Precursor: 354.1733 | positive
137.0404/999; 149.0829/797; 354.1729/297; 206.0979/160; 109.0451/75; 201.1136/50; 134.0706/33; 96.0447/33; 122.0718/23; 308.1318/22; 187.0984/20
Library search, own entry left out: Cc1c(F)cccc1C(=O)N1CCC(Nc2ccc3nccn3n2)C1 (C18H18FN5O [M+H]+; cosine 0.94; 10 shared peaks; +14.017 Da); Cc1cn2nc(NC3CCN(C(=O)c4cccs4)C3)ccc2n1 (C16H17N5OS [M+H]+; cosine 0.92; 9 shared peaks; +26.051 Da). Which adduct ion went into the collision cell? [M+H]+. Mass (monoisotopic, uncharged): 353.1652. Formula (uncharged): C19H20FN5O. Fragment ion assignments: 206.0979 C12H13FNO+; 137.0404 C8H6FO+; 109.0451 C7H6F+. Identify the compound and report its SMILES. c1c(C)nc2ccc(NC3CCN(C(=O)c4ccc(F)c(C)c4)C3)nn12. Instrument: Bruker timsTOF Pro 2. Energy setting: 40 eV. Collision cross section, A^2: 191.3.
